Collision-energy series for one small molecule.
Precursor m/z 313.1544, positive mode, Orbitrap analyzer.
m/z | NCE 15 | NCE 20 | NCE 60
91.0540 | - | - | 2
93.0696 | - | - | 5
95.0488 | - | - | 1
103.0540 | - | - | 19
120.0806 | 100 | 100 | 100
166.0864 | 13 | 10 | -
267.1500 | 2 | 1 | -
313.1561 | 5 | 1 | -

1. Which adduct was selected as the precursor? [M+H]+
2. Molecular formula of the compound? C18H20N2O3
3. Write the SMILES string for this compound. NC(Cc1ccccc1)C(=O)NC(Cc1ccccc1)C(=O)O
4. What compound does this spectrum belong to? H-phe-phe-oh
